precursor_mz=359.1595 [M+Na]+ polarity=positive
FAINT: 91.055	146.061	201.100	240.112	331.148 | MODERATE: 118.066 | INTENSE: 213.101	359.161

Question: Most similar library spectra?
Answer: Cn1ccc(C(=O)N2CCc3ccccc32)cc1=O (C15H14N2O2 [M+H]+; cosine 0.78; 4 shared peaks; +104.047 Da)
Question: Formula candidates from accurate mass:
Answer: C18H20N6O (+1.2 ppm), C10H24N8O3S (+3.2 ppm), C10H24F4N6S (-4.9 ppm); 41 CHNOPSFCl formulas within 10 ppm
Question: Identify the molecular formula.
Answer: C18H20N6O
Question: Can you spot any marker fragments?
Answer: 91.055 = benzyl/tropylium
Question: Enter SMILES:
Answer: CN(C)C(=O)Cc1ccccc1NCc1nnnn1-c1ccccc1
Question: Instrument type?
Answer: Bruker timsTOF Pro 2
Question: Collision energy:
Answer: stepped 20/40/60 eV
Question: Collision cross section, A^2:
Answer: 186.7
